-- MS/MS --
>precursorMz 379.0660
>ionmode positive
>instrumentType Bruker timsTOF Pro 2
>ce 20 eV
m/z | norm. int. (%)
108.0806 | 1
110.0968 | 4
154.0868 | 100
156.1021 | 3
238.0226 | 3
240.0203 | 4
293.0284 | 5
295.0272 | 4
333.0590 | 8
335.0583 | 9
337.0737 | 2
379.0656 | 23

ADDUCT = [M+H]+
FORMULA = C17H19BrN2O3
SMILES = Brc1ccc2c(c1)N(C(=O)C1CCC(C(=O)O)N1C1CC1)CC2
